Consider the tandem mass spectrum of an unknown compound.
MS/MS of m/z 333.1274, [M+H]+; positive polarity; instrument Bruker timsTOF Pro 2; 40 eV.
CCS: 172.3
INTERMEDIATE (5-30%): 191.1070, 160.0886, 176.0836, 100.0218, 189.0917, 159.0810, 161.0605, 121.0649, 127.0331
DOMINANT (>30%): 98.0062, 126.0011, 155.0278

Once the [M+H]+ adduct is accounted for, M = 333.1274 - 1.0073 = 332.1201 Da.
Of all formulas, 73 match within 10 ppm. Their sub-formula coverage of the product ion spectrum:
C10H20N8OS2 -0.1 ppm, 92%
C14H21FN2O4S -1.5 ppm, 100%
C17H20N2O3S +2.0 ppm, 100%
C12H21ClN6OS +4.6 ppm, 100%
C11H21N6O2PS +5.1 ppm, 100%
Tie-break: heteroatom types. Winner C17H20N2O3S (+2.0 ppm, RDBE 9); runner-up C14H21FN2O4S needs more element kinds.
Fragment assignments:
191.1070 C12H15O2+, loss of C5H6N2OS
160.0886 C11H12O+, loss of C6H9N2O2S
155.0278 C6H7N2OS+, loss of C11H14O2
126.0011 C5H4NOS+, loss of C12H17NO2
98.0062 C4H4NS+, loss of C13H17NO3
The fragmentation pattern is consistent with Cc1ncc(C(=O)N2CC(Cc3cc(OC)cc(OC)c3)C2)s1, formula C17H20N2O3S.
